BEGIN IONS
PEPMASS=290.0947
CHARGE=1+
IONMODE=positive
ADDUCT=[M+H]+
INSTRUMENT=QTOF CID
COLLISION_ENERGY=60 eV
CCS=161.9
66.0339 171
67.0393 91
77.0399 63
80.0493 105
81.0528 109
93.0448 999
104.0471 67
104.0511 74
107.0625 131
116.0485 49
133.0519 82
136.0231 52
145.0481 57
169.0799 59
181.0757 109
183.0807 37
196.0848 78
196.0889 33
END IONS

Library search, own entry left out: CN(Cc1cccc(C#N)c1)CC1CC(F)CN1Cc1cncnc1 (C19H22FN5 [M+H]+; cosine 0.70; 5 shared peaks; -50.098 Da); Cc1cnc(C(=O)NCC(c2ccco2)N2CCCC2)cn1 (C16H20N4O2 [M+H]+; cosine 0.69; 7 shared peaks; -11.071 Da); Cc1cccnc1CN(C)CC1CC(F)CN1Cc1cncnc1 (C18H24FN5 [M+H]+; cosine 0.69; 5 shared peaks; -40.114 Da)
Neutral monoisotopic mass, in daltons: 289.0885
Molecular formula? C14H15N3O2S
Assign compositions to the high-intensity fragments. 196.0848 C12H10N3+; 133.0519 C8H7NO+; 104.0511 C7H6N+; 93.0448 C5H5N2+; 77.0399 C6H5+
Substructure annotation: amide; benzene ring
Which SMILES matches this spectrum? Cc1cnc(C(=O)Nc2ccccc2CS(C)=O)cn1
